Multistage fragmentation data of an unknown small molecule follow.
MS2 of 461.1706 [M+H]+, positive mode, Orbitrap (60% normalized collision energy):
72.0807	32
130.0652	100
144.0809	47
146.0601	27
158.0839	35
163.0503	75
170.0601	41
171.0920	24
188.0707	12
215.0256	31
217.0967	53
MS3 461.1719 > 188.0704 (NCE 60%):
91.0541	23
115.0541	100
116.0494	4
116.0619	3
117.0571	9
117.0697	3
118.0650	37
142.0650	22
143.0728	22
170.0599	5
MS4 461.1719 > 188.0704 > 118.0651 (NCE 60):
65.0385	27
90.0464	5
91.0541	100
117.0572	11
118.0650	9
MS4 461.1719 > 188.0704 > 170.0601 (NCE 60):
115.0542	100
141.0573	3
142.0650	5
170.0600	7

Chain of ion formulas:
C26H25N2O6+ -(C15H15NO4)-> C11H10NO2+ -(C3H2O2)-> C8H8N+
C26H25N2O6+ -(C15H15NO4)-> C11H10NO2+ -(H2O)-> C11H8NO+
Formula: C26H24N2O6
Which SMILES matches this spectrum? O=C(COc1ccc2c3c(c(=O)oc2c1)CCCC3)NC(Cc1c[nH]c2ccccc12)C(=O)O
Compound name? N-{[(6-oxo-7,8,9,10-tetrahydro-6H-benzo[c]chromen-3-yl)oxy]acetyl}-L-tryptophan
